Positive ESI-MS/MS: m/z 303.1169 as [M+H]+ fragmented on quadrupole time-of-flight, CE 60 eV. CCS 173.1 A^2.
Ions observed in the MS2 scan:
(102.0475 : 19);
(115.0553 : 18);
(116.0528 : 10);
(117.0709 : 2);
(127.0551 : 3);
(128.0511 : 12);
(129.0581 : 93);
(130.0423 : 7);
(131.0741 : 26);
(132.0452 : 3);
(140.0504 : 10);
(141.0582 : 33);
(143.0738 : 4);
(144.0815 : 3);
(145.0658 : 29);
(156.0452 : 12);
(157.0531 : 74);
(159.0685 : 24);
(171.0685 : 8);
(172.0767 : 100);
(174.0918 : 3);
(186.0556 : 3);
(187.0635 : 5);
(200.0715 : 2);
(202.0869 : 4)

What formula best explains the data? C16H18N2O2S
What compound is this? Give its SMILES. COc1ccc2cc(C(=O)N3CCSCC3)c(C)nc2c1
Compound: 7-methoxy-2-methyl-3-(thiomorpholine-4-carbonyl)quinoline
